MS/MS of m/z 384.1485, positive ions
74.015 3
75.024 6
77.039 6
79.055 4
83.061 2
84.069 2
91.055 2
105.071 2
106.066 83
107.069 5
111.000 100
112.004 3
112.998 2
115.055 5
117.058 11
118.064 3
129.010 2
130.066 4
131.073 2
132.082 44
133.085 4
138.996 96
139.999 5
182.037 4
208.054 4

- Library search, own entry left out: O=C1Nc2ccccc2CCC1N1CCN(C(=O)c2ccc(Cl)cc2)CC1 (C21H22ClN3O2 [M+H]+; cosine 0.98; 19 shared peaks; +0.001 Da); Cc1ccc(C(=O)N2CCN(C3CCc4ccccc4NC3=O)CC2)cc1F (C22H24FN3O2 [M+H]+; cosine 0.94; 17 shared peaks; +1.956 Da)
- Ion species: [M+H]+
- Mass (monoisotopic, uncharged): 383.1401
- Determine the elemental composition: C21H22ClN3O2
- Key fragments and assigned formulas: 138.996 C7H4ClO+; 132.082 C9H10N+; 117.058 C8H7N+; 111.000 C6H4Cl+; 106.066 C7H8N+
- What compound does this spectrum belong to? 3-[4-(3-chlorobenzoyl)piperazin-1-yl]-2,3,4,5-tetrahydro-1H-1-benzazepin-2-one
- What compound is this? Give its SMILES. O=C1Nc2ccccc2CCC1N1CCN(C(=O)c2cccc(Cl)c2)CC1
- Which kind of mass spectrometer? Bruker timsTOF Pro 2
- Which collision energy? 60 eV
- CCS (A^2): 197.1
